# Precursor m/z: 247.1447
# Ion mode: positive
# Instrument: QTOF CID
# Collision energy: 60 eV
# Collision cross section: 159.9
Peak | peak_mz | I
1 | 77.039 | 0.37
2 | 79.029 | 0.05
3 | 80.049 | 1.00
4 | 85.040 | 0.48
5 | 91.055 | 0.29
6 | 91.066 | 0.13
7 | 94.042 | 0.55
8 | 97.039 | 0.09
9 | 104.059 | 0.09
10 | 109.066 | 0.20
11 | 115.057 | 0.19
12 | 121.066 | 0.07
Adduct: [M+H]+
Formula: C14H18N2O2
Smiles: C#CCNC(=O)NCC(C)Oc1ccc(C)cc1
